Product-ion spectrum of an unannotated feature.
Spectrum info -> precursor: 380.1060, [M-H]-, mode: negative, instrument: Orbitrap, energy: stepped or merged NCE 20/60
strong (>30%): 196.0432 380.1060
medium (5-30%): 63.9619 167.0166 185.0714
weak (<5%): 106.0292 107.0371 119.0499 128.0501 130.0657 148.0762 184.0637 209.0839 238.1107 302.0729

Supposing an [M-H]- ion, M works out to 380.1060 + 1.0073 = 381.1133 Da.
66 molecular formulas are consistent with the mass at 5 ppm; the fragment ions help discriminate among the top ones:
C13H16FN9O2S +0.3 ppm, 99%
C14H20N7O2PS -1.1 ppm, 99%
C10H17F2N9O3S -2.7 ppm, 99%
C20H19N3O3S -3.8 ppm, 99%
Rather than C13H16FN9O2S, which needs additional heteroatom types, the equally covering C20H19N3O3S is selected (-3.8 ppm, RDBE 13).
Main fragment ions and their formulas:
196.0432 C9H10NO2S-, loss of C11H8N2O
185.0714 C11H9N2O-, loss of C9H9NO2S
184.0637 C11H8N2O-, loss of C9H10NO2S
167.0166 C8H7O2S-, loss of C12H11N3O
63.9619 O2S-, loss of C20H18N3O
Structure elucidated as O=S(=O)(Nc1ccc(Oc2cccnc2)cc1)c1ccc2c(c1)CNCC2; its formula is C20H19N3O3S.
